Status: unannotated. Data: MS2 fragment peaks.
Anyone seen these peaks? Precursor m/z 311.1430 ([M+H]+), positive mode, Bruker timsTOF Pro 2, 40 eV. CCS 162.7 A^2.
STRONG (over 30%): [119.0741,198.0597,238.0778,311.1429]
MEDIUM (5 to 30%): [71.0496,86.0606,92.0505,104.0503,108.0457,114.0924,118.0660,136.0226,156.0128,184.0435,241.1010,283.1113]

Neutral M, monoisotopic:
310.1351
Precursor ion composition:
C15H23N2O3S+
What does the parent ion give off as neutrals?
C2H4 (ethylene) to 283.1113
Molecular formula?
C15H22N2O3S
What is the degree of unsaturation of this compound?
6
Q: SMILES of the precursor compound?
CS(=O)(=O)c1ccccc1N1CCN(C2CCOC2)CC1
